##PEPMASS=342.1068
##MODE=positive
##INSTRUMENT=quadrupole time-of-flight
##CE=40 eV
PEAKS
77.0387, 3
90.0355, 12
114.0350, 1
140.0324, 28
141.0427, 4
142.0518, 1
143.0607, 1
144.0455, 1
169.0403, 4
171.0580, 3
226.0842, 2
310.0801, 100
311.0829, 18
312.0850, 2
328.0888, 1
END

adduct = [M+H]+
neutral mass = 341.0987
candidate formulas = C15H14F3N3O3 (+2.3 ppm), C12H19Cl2F2N5 (+2.8 ppm), C17H21ClFNOS (-6.2 ppm); 80 CHNOPSFCl formulas within 10 ppm
formula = C15H14F3N3O3
fragments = 310.0801 C14H11F3N3O2+, 140.0324 C4H5F3NO+, 77.0387 C6H5+
smiles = COC(=O)c1cc(C(=O)N(C)CC(F)(F)F)n(-c2ccccc2)n1
